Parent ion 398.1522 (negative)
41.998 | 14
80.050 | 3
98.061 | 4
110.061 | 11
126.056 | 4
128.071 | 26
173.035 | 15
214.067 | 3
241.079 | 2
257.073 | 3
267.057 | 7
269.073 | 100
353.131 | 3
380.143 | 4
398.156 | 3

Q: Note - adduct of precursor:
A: [M-H]-
Q: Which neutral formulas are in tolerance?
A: C21H22FN3O4 (+0.1 ppm), C23H26ClNO3 (-1.6 ppm), C16H22F5N3O3 (+3.4 ppm), C20H25F3NO2P (+5.0 ppm); 59 CHNOPSFCl formulas within 5 ppm
Q: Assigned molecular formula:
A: C21H22FN3O4
Q: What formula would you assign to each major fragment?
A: 380.143 C21H19FN3O3-, 269.073 C15H10FN2O2-, 173.035 C9H5N2O2-, 128.071 C6H10NO2-, 126.056 C6H8NO2-, 110.061 C6H8NO-, 98.061 C5H8NO-, 41.998 CNO-
Q: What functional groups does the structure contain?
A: amide, benzene ring, aryl fluoride
Q: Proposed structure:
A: O=C(NCC1(C(N)=O)CCOCC1)c1cccc(NC(=O)c2ccc(F)cc2)c1
Q: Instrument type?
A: Orbitrap ID-X
Q: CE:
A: NCE 45
